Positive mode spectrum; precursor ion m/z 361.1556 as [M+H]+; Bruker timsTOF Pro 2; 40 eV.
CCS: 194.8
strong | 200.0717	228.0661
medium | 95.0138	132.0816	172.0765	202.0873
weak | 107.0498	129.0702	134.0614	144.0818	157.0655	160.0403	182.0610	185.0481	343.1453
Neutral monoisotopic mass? 360.1474. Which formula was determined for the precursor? C22H21N2O3+. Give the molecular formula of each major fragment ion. 228.0661 C13H10NO3+, 200.0717 C12H10NO2+, 172.0765 C11H10NO+. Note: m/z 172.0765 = C11H10NO+. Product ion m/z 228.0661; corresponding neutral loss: C9H11N. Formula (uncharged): C22H20N2O3. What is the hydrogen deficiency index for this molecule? 14. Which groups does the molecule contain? amide; benzene ring; furan. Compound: N-{5-[(2,3-dihydro-1H-inden-5-yl)carbamoyl]-2-methylphenyl}furan-2-carboxamide. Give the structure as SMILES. C(=O)(Nc1cc(C(=O)Nc2ccc3c(c2)CCC3)ccc1C)c1ccco1.
